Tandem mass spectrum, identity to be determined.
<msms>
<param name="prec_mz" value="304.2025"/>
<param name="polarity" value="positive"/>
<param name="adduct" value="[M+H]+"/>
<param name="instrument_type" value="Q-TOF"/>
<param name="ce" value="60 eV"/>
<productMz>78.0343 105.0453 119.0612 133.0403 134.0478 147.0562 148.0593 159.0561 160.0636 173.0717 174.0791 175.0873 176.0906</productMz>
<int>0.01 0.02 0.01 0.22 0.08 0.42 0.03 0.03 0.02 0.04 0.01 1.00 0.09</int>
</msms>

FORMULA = C17H25N3O2
SMILES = CCC1(C)CN(C(=O)Nc2cnc3c(c2)CCCC3)CCO1
